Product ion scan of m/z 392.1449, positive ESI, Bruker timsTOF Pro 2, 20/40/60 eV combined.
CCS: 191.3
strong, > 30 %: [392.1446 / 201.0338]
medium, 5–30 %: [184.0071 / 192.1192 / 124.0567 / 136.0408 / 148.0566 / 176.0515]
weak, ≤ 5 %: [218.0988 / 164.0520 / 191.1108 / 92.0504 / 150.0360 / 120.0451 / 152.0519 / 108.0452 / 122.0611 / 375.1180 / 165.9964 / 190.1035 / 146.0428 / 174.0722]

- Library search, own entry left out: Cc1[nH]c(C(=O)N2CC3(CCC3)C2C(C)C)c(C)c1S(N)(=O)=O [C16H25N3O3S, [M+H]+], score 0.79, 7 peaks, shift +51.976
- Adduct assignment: [M+H]+
- Which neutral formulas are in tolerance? C18H21N3O7 (-0.8 ppm), C14H17F4N7O2 (-0.9 ppm), C19H22FN3O3S (+2.6 ppm), C13H27ClFN3O5S (+8.2 ppm), C24H22ClNO2 (+9.5 ppm); 121 CHNOPSFCl formulas within 10 ppm
- What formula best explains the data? C19H22FN3O3S
- double_bond_equivalents: 10
- Structural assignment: Cc1[nH]c(C(=O)N2CC3(CCCC3)c3cccc(F)c32)c(C)c1S(N)(=O)=O
